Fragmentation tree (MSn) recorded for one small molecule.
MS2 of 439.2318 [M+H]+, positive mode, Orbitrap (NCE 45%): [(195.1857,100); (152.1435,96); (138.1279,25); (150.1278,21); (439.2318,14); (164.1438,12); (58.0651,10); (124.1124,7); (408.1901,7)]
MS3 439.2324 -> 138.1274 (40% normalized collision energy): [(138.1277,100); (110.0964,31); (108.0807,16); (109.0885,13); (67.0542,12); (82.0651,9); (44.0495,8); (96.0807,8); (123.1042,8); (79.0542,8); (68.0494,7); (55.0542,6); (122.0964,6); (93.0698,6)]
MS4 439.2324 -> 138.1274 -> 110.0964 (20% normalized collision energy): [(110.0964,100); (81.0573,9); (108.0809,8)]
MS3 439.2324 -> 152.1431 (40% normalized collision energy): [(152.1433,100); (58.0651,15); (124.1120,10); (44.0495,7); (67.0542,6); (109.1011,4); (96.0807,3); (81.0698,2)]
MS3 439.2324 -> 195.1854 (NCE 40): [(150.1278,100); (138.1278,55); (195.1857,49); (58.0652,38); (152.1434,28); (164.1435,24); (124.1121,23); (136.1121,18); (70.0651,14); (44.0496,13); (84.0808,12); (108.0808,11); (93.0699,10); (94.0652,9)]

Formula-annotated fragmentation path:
C22H30F3N4O2+ -(C13H14F3N3O2)-> C9H16N+ -(C2H4)-> C7H12N+
C22H30F3N4O2+ -(C12H12F3N3O2)-> C10H18N+
C22H30F3N4O2+ -(C10H7F3N2O2)-> C12H23N2+
- Which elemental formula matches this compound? C22H29F3N4O2
- What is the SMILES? CC(C(=O)N1CC(=O)Nc2cc(C(F)(F)F)ccc21)N1CCCC2(CCN(C)CC2)C1
